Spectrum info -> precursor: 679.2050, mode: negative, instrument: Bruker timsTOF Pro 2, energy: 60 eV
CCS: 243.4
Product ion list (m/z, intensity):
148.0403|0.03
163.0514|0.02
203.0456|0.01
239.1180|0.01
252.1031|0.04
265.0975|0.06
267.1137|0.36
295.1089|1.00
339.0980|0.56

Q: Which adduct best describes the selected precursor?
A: [2M-H]-
Q: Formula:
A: C18H16N2O5
Q: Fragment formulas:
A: 339.0980 C18H15N2O5-; 295.1089 C17H15N2O3-; 267.1137 C16H15N2O2-; 265.0975 C16H13N2O2-; 252.1031 C16H14NO2-
Q: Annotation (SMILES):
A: O=C1COc2ccc(C(=O)NCCc3cccc(C(=O)O)c3)cc2N1
Q: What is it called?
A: 3-{2-[(3-oxo-3,4-dihydro-2H-1,4-benzoxazin-6-yl)formamido]ethyl}benzoic acid
